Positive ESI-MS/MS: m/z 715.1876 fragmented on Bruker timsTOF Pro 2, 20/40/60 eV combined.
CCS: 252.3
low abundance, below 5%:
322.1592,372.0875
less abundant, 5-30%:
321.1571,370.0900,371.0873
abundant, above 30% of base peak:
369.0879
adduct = [2M+Na]+
formula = C17H18N2O4S
